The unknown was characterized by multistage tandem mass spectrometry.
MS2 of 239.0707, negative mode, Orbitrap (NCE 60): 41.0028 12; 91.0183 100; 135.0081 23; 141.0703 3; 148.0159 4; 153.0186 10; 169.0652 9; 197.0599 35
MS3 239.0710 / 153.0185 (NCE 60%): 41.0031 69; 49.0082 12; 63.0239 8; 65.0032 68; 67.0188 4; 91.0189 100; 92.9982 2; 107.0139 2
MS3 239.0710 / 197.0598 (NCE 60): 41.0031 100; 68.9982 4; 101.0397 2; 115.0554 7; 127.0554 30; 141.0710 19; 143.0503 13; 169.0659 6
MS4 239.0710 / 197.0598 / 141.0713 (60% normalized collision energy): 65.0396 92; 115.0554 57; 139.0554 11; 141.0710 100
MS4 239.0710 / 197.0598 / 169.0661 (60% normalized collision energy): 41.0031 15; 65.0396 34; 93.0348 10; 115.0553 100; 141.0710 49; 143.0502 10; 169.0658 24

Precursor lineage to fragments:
C15H11O3-, minus C2H2O gives C13H9O2-, minus C2O2 gives C11H9-
C15H11O3-, minus C2H2O gives C13H9O2-, minus CO gives C12H9O-
1. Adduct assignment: [M-H]-
2. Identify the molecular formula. C15H12O3
3. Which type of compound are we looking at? Flavonoids
4. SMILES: O=C1CC(c2ccccc2)Oc2cc(O)ccc21
5. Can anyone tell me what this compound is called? 7-hydroxyflavanone
6. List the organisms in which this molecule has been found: Virola surinamensis, Zuccagnia punctata, Muntingia calabura and others
